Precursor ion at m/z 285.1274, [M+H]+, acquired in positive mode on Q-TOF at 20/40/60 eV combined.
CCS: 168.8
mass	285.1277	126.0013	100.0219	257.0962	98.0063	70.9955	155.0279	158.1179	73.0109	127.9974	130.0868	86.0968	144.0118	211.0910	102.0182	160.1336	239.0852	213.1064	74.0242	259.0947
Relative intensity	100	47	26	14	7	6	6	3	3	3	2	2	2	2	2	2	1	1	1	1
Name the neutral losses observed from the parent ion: C2H4 (ethylene) to 257.0962
Formula: C13H20N2O3S
Translate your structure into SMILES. CCOC(=O)CN(CC(C)C)C(=O)c1scnc1C
Name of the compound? ethyl 2-[1-(4-methyl-1,3-thiazol-5-yl)-N-(2-methylpropyl)formamido]acetate
